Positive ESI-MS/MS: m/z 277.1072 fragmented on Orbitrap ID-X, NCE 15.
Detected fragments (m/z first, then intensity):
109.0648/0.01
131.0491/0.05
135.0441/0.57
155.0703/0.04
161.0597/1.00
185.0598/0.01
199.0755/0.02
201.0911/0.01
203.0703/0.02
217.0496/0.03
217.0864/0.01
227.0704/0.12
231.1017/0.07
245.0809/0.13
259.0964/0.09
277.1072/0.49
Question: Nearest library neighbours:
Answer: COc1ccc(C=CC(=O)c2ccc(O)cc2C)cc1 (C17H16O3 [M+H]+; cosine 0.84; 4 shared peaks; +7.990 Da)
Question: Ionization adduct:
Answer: [M+H]+
Question: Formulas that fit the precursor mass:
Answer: C15H16O5 (+0.5 ppm), C6H18F2N6S2 (-1.2 ppm), C9H9FN10 (+1.3 ppm), C13H18F2O2S (+1.3 ppm); 15 CHNOPSFCl formulas within 5 ppm
Question: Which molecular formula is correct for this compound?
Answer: C15H16O5
Question: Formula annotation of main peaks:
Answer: 245.0809 C14H13O4+, 161.0597 C10H9O2+, 135.0441 C8H7O2+
Question: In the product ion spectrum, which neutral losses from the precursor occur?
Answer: CH4O (methanol) to 245.0809
Question: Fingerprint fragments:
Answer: 135.0441 = methylenedioxybenzyl or methoxybenzoyl
Question: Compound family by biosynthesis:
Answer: Shikimates and Phenylpropanoids; Styrylpyrones; Kavalactones and derivatives
Question: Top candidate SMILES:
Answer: COC1=CC(=O)OC(CCc2ccc3c(c2)OCO3)C1
Question: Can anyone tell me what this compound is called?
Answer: Dihydromethysticin
Question: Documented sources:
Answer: Piper methysticum, Piper majusculum and 3 more
